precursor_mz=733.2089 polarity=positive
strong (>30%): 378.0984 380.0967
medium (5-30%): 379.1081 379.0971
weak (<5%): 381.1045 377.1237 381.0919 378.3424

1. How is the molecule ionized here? [2M+Na]+
2. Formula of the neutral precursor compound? C19H18ClN3O2
3. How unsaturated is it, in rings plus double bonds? 12
4. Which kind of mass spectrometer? Bruker timsTOF Pro 2
5. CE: 20 eV
6. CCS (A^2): 258.4
